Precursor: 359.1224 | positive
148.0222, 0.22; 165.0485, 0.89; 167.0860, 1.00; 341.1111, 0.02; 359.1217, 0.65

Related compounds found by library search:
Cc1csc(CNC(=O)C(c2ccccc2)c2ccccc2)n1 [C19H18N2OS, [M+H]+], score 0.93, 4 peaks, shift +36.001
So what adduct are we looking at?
[M+H]+
What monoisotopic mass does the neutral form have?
358.1140
Chemical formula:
C22H18N2OS
What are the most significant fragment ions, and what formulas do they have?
167.0860 C13H11+, 165.0485 C8H9N2S+, 148.0222 C8H6NS+
Resolved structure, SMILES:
O=C(NCc1nc2ccccc2s1)C(c1ccccc1)c1ccccc1
Which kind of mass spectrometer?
Bruker timsTOF Pro 2
Collision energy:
20 eV
CCS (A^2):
186.9
